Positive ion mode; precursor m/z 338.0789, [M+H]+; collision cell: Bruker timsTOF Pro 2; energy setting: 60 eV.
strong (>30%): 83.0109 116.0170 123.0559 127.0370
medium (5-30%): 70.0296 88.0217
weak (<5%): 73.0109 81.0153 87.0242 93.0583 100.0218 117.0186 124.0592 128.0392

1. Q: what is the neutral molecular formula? C12H14F3N3O3S
2. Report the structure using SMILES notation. C(F)(F)(F)COC(C)c1noc(CCn2c(C)csc2=O)n1
